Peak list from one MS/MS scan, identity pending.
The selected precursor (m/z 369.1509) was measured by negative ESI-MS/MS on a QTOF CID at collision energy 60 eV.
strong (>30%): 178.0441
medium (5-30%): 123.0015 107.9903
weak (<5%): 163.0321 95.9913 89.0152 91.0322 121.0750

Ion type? [M-H]-. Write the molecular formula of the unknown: C18H22N6OS. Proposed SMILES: CCc1nc(NCC2CC(=O)N(C)C2c2cnn(C)c2)c2ccsc2n1.
